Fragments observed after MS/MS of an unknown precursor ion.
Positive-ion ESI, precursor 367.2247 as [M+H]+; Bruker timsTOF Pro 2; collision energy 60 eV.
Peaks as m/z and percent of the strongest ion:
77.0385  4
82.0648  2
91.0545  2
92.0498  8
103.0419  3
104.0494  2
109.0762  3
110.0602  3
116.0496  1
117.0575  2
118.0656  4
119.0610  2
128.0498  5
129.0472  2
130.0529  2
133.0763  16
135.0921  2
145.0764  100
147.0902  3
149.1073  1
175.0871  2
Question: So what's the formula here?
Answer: C20H26N6O
Question: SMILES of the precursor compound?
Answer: Cc1c(C2C(CNCc3nc4ccccc4n3C)CC(=O)N2C)cnn1C
